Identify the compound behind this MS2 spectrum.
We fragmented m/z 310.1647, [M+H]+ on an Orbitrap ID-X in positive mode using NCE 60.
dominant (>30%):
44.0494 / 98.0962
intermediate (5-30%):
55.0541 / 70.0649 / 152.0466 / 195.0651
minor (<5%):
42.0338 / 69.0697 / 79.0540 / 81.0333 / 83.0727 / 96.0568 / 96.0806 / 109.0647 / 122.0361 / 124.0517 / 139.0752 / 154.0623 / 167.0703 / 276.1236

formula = C16H23NO5
rdbe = 6
groups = ester, methoxy, tertiary amine, benzene ring, piperidine
smiles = C1(OC(=O)c2cc(OC)c(OC)c(OC)c2)CCN(C)CC1
